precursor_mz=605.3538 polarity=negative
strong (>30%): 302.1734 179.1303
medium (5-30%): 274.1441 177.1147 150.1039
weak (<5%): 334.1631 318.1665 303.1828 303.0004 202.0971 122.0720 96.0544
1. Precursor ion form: [2M-H]-
2. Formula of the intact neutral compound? C14H21N7O
3. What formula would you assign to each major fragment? 302.1734 C14H20N7O-, 274.1441 C12H16N7O-, 179.1303 C9H15N4-, 177.1147 C9H13N4-, 150.1039 C8H12N3-
4. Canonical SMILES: C1CC(c2n[nH]c(CC)n2)CCN1C(=O)c1cnnn1CC
5. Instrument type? Bruker timsTOF Pro 2
6. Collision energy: 60 eV
7. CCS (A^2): 257.1
